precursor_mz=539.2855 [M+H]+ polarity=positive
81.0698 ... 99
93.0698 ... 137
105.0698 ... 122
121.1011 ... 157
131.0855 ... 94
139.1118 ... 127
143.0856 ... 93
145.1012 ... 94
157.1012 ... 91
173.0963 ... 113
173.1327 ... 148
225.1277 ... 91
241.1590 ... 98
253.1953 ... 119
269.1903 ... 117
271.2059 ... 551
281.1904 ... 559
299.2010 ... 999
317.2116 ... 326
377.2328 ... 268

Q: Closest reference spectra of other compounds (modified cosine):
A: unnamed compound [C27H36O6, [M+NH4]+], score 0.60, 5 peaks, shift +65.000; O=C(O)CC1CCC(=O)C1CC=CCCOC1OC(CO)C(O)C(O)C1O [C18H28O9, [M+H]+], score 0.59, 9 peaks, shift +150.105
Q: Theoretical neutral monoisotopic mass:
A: 538.2778
Q: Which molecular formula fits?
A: C28H42O10
Q: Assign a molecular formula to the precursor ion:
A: C28H43O10+
Q: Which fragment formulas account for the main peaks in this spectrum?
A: 299.2010 C20H27O2+; 281.1904 C20H25O+; 271.2059 C19H27O+
Q: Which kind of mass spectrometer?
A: Orbitrap ID-X, MSn scans merged into one pseudo-MS2
Q: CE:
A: merged NCE 15/20/40/60
